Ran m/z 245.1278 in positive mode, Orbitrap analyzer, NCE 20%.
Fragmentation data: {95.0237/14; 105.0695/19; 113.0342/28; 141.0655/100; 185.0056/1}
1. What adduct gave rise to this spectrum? [M+H]+
2. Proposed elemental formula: C14H16N2O2
3. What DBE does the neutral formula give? 8
4. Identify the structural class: Imidazoles
5. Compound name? Etomidate
6. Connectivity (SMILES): CCOC(=O)c1cncn1C(C)c1ccccc1
